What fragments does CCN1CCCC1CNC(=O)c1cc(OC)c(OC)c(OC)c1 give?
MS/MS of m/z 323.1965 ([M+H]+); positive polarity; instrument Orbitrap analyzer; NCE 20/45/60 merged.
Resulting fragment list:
58.0649:4, 79.0539:3, 84.0805:7, 109.0645:2, 112.1117:35, 122.0359:2, 124.0515:4, 139.0751:7, 152.0465:10, 167.0701:7, 185.0805:2, 195.0650:75, 323.1965:100
